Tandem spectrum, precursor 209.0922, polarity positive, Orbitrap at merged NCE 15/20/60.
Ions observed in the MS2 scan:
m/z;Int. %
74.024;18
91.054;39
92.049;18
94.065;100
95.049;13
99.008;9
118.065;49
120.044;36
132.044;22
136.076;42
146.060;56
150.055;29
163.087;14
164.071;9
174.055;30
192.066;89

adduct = [M+H]+
formula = C10H12N2O3
fragments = 192.066 C10H10NO3+; 146.060 C9H8NO+; 136.076 C8H10NO+; 118.065 C8H8N+; 94.065 C6H8N+
neutral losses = H3N (ammonia) to 192.066
class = Organic oxygen compounds > Organooxygen compounds > Carbonyl compounds
np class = Amino acids and Peptides / Small peptides / Aminoacids
smiles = C(=O)(O)C(N)CC(=O)c1ccccc1N
reported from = Homo sapiens
